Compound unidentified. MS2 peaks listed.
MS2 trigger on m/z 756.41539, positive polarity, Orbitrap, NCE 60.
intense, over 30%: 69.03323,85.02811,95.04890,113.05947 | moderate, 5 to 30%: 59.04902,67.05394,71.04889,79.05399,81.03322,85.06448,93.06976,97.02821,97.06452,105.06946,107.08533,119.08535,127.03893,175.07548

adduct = [M+NH4]+
neutral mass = 738.3827
precursor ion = C38H62NO14+
fragments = 113.05947 C6H9O2+, 97.02821 C5H5O2+, 95.04890 C6H7O+, 85.06448 C5H9O+, 85.02811 C4H5O2+, 71.04889 C4H7O+, 69.03323 C4H5O+, 67.05394 C5H7+
formula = C38H58O14
rdbe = 10
class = Steroids and steroid derivatives / Steroid lactones
np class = Terpenoids / Steroids
groups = ester; lactone; alcohol; methoxy; glycoside; steroid-type tetracycle
name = Urechitoxin
smiles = COC1CC(OC2CCC3(C)C(CCC4C3CCC3(C)C(C5=CC(=O)OC5)C(OC(C)=O)CC43O)C2)OC(C)C1OC1OC(CO)C(O)C(O)C1O
